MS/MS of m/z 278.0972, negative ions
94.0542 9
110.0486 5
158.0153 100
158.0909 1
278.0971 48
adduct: [M-H]-
neutral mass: 279.1041
formula: C13H17N3O2S
precursor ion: C13H16N3O2S-
groups: aniline nitrogen, sulfonamide, benzene ring, pyrazole
smiles: Cc1cccc(N(C)S(=O)(=O)c2c(C)n[nH]c2C)c1
instrument: Bruker timsTOF Pro 2
collision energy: 20 eV
ccs: 160.6
